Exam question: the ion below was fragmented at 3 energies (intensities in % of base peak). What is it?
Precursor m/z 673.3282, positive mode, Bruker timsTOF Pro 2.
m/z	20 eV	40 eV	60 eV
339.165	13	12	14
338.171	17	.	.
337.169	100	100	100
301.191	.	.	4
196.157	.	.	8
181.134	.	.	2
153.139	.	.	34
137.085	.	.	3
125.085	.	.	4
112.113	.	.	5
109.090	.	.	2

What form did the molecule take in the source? [2M+H]+
Formula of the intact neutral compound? C18H25ClN2O2
Which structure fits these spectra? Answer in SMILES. Cc1cccc(Cl)c1OCC(=O)N1CCC2(CCN(C)CC2)C1
